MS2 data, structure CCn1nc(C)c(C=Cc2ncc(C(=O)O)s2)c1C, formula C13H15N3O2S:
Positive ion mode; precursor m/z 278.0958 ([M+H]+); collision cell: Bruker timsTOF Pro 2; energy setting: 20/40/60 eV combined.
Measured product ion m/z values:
153.996	5
162.034	4
170.072	6
171.079	10
203.052	6
234.034	6
250.065	11
278.096	100
Collision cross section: 171.3
